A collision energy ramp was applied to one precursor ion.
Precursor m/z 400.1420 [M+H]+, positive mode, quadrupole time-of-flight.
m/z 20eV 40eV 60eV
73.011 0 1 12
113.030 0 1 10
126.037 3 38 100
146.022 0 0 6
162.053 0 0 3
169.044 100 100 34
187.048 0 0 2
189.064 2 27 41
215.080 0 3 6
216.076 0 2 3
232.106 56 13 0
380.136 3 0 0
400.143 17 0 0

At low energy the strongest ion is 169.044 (C7H9N2OS+), but at high energy 126.037 (C6H8NS+) outgrows it.
{"fragments": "232.106 C10H13F3N3+, 189.064 C8H8F3N2+, 169.044 C7H9N2OS+, 126.037 C6H8NS+", "formula": "C17H20F3N5OS", "smiles": "Cc1cnc(CCNC(=O)N2CCN(c3ccc(C(F)(F)F)cn3)CC2)s1"}
